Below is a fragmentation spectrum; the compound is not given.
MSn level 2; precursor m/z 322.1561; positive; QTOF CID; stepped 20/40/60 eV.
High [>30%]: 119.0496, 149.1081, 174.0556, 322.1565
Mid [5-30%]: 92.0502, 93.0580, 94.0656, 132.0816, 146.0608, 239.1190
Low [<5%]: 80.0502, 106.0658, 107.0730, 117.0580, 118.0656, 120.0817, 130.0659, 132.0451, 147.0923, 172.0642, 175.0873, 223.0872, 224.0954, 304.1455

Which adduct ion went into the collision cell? [M+H]+. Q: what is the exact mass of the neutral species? 321.1477. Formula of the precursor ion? C19H20N3O2+. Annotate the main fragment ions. 174.0556 C10H8NO2+; 149.1081 C9H13N2+; 146.0608 C9H8NO+; 132.0816 C9H10N+; 117.0580 C8H7N+; 94.0656 C6H8N+; 93.0580 C6H7N+; 92.0502 C6H6N+. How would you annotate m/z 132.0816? C9H10N+. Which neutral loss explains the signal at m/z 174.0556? C9H12N2. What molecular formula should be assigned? C19H19N3O2. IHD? 12. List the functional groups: amide; methoxy; benzene ring; pyridine; indole. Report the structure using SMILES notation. c1(OC)ccc2cc(C(=O)N(Cc3cccnc3)C3CC3)[nH]c2c1.
